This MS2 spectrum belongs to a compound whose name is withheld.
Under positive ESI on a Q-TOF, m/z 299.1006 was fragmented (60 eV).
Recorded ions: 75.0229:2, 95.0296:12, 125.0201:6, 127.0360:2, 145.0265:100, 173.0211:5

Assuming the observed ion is [M+H]+, M is 299.1006 - 1.0073 = 298.0933 Da.
45 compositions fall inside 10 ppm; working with C14H13F3N2O2 (+1.4 ppm; RDBE 8).
So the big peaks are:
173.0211 C8H4F3O+, loss of C6H10N2O
145.0265 C7H4F3+, loss of C7H10N2O2
125.0201 C7H3F2+, loss of C7H11FN2O2
Substructures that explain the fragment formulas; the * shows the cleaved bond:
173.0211 *C(=O)c1ccccc1C(F)(F)F
145.0265 *c1ccccc1C(F)(F)F
Final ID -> Cc1noc(C)c1N(C)C(=O)c1ccccc1C(F)(F)F | C14H13F3N2O2
